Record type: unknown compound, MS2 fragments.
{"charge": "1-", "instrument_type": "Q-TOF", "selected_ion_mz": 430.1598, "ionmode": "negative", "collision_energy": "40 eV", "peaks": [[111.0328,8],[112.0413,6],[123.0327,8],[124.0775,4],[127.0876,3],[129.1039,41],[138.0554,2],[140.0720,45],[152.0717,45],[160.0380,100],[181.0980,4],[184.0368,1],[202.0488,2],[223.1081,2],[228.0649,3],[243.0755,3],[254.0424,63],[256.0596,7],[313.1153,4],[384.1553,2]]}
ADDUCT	[M+HCOO]-
PRECURSOR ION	C19H23F3N3O5-
FORMULA	C18H22F3N3O3
SMILES	CCNC(=O)CN(CC)C(=O)C1CC(=O)N(c2cccc(C(F)(F)F)c2)C1
NAME	N-ethyl-2-(N-ethyl-1-{5-oxo-1-[3-(trifluoromethyl)phenyl]pyrrolidin-3-yl}formamido)acetamide
